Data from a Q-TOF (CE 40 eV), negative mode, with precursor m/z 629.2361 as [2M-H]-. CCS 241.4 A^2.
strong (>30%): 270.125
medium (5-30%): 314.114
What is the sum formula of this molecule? C16H17N3O4
Give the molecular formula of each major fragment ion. 314.114 C16H16N3O4-; 270.125 C15H16N3O2-
Elucidated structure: O=C(O)c1ccn(-c2cccc(CNC(=O)C3CCCO3)c2)n1
